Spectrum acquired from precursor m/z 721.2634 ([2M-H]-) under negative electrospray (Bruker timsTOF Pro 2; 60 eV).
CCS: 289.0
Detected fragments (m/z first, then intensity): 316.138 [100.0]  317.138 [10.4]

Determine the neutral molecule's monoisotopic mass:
361.1350
What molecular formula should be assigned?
C17H17F2N5O2
Structure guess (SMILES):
C(F)(F)c1nn(C)cc1C=Cc1cc(C(=O)O)c2cnn(C(C)C)c2n1
